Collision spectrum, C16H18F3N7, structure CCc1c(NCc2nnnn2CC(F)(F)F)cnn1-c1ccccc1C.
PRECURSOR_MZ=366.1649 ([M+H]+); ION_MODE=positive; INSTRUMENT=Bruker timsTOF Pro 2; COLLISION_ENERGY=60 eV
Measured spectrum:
DOMINANT (>30%): m/z 80.049 [C5H6N+],91.054 [C7H7+],118.066,130.065,137.032,144.079,146.097,157.077 [C10H9N2+],184.087 [C11H10N3+],198.103 [C12H12N3+]
INTERMEDIATE (5-30%): m/z 87.035,117.057,143.065,171.092 [C11H11N2+],181.077 [C12H9N2+],182.083
